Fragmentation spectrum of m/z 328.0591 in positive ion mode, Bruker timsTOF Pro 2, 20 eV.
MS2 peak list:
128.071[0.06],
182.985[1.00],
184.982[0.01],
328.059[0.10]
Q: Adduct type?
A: [M+H]+
Q: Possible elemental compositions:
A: C14H14ClNO6 (+2.6 ppm), C12H19ClFNO2S2 (-3.5 ppm), C8H6F5N7O2 (+4.6 ppm); 85 CHNOPSFCl formulas within 10 ppm
Q: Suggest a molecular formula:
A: C14H14ClNO6
Q: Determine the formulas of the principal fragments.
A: 182.985 C8H4ClO3+, 128.071 C6H10NO2+
Q: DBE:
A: 8
Q: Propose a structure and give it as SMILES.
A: O=C(O)CC1CN(C(=O)c2cc(Cl)c3c(c2)OCO3)CCO1
Q: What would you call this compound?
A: 2-[4-(7-chloro-1,3-dioxaindane-5-carbonyl)morpholin-2-yl]acetic acid
